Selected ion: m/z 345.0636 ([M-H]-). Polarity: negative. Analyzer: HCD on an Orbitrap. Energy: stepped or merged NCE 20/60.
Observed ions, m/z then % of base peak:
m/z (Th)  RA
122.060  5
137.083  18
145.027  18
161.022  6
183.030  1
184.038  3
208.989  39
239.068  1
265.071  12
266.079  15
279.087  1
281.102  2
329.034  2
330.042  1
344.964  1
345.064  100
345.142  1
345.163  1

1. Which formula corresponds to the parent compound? C13H13F3N4O2S
2. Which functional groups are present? aniline nitrogen, sulfonamide, benzene ring, pyrimidine, trifluoromethyl
3. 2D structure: CN(C)c1ncc(NS(=O)(=O)c2cccc(C(F)(F)F)c2)cn1
